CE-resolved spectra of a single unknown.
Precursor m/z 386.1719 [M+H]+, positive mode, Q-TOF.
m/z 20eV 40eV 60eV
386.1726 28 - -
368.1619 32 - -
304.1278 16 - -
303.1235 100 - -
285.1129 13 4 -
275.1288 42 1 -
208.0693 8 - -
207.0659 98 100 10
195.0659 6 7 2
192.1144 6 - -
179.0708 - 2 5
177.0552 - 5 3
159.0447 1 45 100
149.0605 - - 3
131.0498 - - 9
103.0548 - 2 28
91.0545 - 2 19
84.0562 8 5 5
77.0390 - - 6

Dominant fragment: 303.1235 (C17H19O5+) at low energy, 159.0447 (C10H7O2+) at high energy.
- Assign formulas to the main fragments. 368.1619 C20H22N3O4+, 303.1235 C17H19O5+, 285.1129 C17H17O4+, 275.1288 C16H19O4+, 207.0659 C11H11O4+, 159.0447 C10H7O2+, 103.0548 C8H7+, 91.0545 C7H7+
- Determine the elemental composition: C20H23N3O5
- Proposed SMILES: COc1c(C)c2c(c(O)c1CC=C(C)CCC(=O)Nc1cn[nH]c1)C(=O)OC2
